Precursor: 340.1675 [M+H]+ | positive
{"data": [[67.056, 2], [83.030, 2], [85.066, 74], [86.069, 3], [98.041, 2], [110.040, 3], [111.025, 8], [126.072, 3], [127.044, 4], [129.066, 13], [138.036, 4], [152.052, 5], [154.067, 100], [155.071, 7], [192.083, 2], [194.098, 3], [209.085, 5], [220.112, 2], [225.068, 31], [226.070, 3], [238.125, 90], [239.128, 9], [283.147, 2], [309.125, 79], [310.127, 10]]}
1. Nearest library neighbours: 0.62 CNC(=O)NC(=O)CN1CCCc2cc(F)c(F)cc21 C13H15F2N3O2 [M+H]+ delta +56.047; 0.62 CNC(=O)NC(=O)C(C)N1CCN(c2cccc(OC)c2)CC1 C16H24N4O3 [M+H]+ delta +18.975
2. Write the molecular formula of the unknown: C16H22FN3O4
3. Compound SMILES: CNC(=O)NC(=O)C(C)Nc1cc(F)ccc1OCC1CCCO1
4. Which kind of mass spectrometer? Bruker timsTOF Pro 2
5. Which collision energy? stepped 20/40/60 eV
6. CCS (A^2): 177.5
